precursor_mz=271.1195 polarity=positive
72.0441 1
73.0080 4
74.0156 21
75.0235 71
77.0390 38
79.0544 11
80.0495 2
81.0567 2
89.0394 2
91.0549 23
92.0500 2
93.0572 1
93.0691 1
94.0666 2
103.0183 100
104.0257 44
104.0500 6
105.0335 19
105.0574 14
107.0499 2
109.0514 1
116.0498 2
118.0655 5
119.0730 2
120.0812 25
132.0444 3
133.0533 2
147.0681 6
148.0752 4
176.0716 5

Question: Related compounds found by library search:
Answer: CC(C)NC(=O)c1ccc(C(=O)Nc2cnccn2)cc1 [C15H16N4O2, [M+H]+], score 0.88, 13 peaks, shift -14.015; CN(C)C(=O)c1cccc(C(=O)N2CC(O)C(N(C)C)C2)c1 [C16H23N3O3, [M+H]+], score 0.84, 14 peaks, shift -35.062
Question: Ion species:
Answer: [M+H]+
Question: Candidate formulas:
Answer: C11H23FO2S2 (-0.5 ppm), C14H14N4O2 (+2.0 ppm), C10H19FO7 (+2.7 ppm), C14H22OS2 (+3.8 ppm); 21 CHNOPSFCl formulas within 10 ppm
Question: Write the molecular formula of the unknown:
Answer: C14H14N4O2
Question: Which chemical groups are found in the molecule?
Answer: amide; benzene ring
Question: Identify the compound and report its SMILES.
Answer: CN(C)C(=O)c1ccc(C(=O)Nc2cnccn2)cc1
Question: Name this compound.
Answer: N1,N1-dimethyl-N4-(pyrazin-2-yl)benzene-1,4-dicarboxamide
Question: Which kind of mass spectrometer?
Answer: Bruker timsTOF Pro 2
Question: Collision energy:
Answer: 60 eV
Question: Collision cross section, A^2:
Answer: 169.2
